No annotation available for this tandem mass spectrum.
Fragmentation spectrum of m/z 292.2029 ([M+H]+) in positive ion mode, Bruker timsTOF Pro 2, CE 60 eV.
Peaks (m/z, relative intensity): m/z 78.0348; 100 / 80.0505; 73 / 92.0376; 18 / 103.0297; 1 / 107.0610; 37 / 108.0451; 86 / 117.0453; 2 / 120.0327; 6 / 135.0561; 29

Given [M+H]+, one obtains M = 292.2029 - 1.0073 = 291.1956 Da.
Searched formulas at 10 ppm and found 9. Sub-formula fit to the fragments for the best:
C16H25N3O2 +3.3 ppm, 51%
C9H22FN9O +8.5 ppm, 7%
C11H23F2N7 -9.2 ppm, 5%
With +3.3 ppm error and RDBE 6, C16H25N3O2 fits the fragments better than the alternatives.
Product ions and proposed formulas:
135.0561 C7H7N2O+, loss of C9H19NO
108.0451 C6H6NO+, loss of C10H20N2O
107.0610 C6H7N2+, loss of C10H19NO2
80.0505 C5H6N+, loss of C11H20N2O2
78.0348 C5H4N+, loss of C11H22N2O2
Structural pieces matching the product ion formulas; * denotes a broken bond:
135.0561 *C(=O)c1cccnc1NC
108.0451 *C(=O)c1cccnc1*
107.0610 *c1cccnc1NC
80.0505 *c1cccnc1*
Identified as N-[2-(2,6-dimethyloxan-4-yl)ethyl]-2-(methylamino)pyridine-3-carboxamide (C16H25N3O2); SMILES: CNc1ncccc1C(=O)NCCC1CC(C)OC(C)C1
